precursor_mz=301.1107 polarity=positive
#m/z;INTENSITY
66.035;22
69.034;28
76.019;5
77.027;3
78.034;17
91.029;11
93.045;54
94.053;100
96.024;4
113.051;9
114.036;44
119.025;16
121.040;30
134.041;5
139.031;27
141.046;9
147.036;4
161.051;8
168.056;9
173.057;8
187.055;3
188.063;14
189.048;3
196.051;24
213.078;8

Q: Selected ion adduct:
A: [M+H]+
Q: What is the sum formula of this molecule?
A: C15H13FN4O2
Q: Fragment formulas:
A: 188.063 C10H7FN3+, 139.031 C6H4FN2O+, 121.040 C6H5N2O+, 119.025 C6H3N2O+, 94.053 C5H6N2+, 93.045 C5H5N2+, 91.029 C5H3N2+, 69.034 C4H5O+
Q: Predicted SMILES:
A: O=C(Nc1ccncc1F)c1ccnc(NC(=O)C2CC2)c1
Q: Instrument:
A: Bruker timsTOF Pro 2
Q: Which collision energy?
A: 60 eV
